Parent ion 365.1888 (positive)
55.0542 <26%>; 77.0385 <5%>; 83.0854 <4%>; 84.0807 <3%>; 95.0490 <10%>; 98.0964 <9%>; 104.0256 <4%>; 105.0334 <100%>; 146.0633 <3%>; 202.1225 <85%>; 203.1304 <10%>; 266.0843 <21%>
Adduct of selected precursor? [M+H]+
Formula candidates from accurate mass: C22H24F4 (+0.3 ppm), C19H28N2O3S (-1.5 ppm), C13H27F3N2O6 (-1.6 ppm), C19H31ClF2S (+3.3 ppm); 28 CHNOPSFCl formulas within 5 ppm
What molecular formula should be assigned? C19H28N2O3S
Assigned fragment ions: 266.0843 C13H16NO3S+, 203.1304 C13H17NO+, 202.1225 C13H16NO+, 105.0334 C7H5O+, 98.0964 C6H12N+, 95.0490 C6H7O+, 77.0385 C6H5+, 55.0542 C4H7+
Do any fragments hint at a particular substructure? 105.0334 = benzoyl, 84.0807 = tetrahydropyridinium (piperidine type), 77.0385 = phenyl
What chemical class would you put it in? Benzenoids > Benzene and substituted derivatives > Benzoyl derivatives
functional_groups: amide, sulfonamide, benzene ring, piperidine
Give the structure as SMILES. CC1CCCCN1C(=O)c1ccc(S(=O)(=O)N2CCCCC2C)cc1
Which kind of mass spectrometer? Orbitrap ID-X
Energy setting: NCE 60%
